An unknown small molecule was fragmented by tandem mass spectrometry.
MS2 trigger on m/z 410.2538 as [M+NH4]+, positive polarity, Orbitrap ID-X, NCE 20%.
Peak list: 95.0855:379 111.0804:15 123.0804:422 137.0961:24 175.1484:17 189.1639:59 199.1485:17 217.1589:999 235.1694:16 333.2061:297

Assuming [M+NH4]+, what neutral mass results? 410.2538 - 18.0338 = 392.2200 Da.
We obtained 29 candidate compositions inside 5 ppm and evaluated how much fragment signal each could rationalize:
C22H32O6 +0.2 ppm, 100%
C23H28N4O2 -3.2 ppm, 87%
C23H33FO2S +3.7 ppm, 87%
The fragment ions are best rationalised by C22H32O6 (delta +0.2 ppm, RDBE 7).
Product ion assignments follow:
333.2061 C20H29O4+, loss of C2H7NO2
217.1589 C15H21O+, loss of C7H15NO5
189.1639 C14H21+, loss of C8H15NO6
123.0804 C8H11O+, loss of C14H25NO5
95.0855 C7H11+, loss of C15H25NO6
Substructures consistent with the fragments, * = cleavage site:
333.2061 *C1(C)C(OC(=O)C2(C)OC2C)CCC2(C)CC(=O)C(=C(C)C)CC21
217.1589 *C1CCC2(C)CC(=O)C(=C(C)C)CC2C1(*)C
Output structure CC(=O)OC1(C)C(OC(=O)C2(C)OC2C)CCC2(C)CC(=O)C(=C(C)C)CC21, formula C22H32O6.
Pathway/superclass/class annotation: Terpenoids > Sesquiterpenoids > Eudesmane sesquiterpenoids
